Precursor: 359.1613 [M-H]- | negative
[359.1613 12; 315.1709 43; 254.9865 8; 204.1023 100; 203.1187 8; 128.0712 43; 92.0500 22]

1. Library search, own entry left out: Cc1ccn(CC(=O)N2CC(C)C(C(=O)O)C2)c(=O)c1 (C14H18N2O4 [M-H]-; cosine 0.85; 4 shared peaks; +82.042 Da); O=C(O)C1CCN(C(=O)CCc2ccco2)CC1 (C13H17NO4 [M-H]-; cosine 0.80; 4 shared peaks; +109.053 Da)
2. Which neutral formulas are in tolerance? C19H24N2O5 (+0.2 ppm), C14H25ClN6O3 (+2.5 ppm), C13H25N6O4P (+3.0 ppm), C16H25FN2O6 (-3.0 ppm), C12H22ClFN10 (-4.4 ppm); 34 CHNOPSFCl formulas within 5 ppm
3. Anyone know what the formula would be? C19H24N2O5
4. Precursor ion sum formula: C19H23N2O5-
5. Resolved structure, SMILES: O=C(O)C1CCN(C(=O)c2ccc(NC(=O)C3CCCOC3)cc2)CC1
6. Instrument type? Orbitrap ID-X
7. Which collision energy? NCE 45%
